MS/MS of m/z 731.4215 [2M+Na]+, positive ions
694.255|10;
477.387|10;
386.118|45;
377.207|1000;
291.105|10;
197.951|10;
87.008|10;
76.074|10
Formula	C19H26N6O
Groups	amide; tertiary amine; nitrile; piperidine; pyrazole
Smiles	CN(CC1CCCN(C)C1c1ccnn1C)C(=O)c1cc(C#N)cn1C
Instrument	Bruker timsTOF Pro 2
Collision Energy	20/40/60 eV combined
Ccs	272.4
